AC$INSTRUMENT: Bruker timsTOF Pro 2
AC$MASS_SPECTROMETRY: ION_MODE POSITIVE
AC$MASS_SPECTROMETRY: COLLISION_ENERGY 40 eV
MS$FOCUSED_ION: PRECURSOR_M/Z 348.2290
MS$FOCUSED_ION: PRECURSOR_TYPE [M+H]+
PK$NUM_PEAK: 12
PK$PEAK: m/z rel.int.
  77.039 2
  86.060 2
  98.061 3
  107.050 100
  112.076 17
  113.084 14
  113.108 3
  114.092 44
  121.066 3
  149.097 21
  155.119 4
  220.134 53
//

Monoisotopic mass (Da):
347.2209
What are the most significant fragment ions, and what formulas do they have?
220.134 C13H18NO2+, 155.119 C8H15N2O+, 149.097 C10H13O+, 114.092 C6H12NO+, 113.108 C6H13N2+, 113.084 C6H11NO+, 112.076 C6H10NO+, 107.050 C7H7O+
What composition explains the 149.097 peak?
C10H13O+
Which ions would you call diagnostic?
107.050 = hydroxybenzyl
So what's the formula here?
C19H29N3O3
Rings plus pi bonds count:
7
Candidate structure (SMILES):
CC(=O)N1CCN(CCNC(=O)C(C)(C)Cc2ccc(O)cc2)CC1
Name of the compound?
N-[2-(4-acetylpiperazin-1-yl)ethyl]-3-(4-hydroxyphenyl)-2,2-dimethylpropanamide
